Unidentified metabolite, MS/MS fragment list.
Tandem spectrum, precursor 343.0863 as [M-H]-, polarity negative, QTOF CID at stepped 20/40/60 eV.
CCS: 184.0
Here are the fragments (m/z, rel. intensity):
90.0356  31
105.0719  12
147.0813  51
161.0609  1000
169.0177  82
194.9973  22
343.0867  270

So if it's [M-H]-, the molecule itself is 343.0863 + 1.0073 = 344.0936 Da.
Only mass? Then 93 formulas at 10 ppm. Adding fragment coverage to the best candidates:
C13H14F2N4O5 +1.0 ppm, 100%
C16H16N4O3S -2.1 ppm, 100%
C18H17ClN2O3 +2.3 ppm, 100%
C17H17N2O4P +2.9 ppm, 100%
C16H13FN4O4 +4.3 ppm, 100%
C13H14F2N4O5 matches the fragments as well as C18H17ClN2O3; still, the formula is C18H17ClN2O3 (+2.3 ppm, RDBE 11).
Peak-by-peak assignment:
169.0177 C7H6ClN2O-, loss of C11H10O2
161.0609 C10H9O2-, loss of C8H7ClN2O
147.0813 C10H11O-, loss of C8H5ClN2O2
90.0356 C6H4N-, loss of C12H12ClNO3
Pieces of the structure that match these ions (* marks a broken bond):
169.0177 *Nc1cc(C(N)=O)ccc1Cl
147.0813 *C1COc2cc(C)c(C)cc21
Candidate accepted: Cc1cc2c(cc1C)C(C(=O)Nc1cc(C(N)=O)ccc1Cl)CO2, C18H17ClN2O3.
